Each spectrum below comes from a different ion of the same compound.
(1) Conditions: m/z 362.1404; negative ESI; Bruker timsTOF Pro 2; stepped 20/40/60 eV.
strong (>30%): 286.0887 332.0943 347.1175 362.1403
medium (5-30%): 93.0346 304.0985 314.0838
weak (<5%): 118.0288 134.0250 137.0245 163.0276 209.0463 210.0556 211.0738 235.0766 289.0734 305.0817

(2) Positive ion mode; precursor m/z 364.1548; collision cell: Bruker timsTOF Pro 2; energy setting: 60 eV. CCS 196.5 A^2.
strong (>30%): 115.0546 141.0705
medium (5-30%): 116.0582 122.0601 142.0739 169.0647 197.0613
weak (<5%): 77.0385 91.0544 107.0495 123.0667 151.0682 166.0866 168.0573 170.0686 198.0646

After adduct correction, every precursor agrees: 363.1477 from 362.1404 as [M-H]-, 363.1475 from 364.1548 as [M+H]+.
{"formula": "C22H21NO4", "fragments": "from the [M+H]+ precursor, 197.0613 C13H9O2+, 169.0647 C12H9O+, 168.0573 C12H8O+, 141.0705 C11H9+, 122.0601 C7H8NO+", "smiles": "COc1cc(C)c(NC(=O)c2cccc(Oc3ccccc3)c2)cc1OC"}
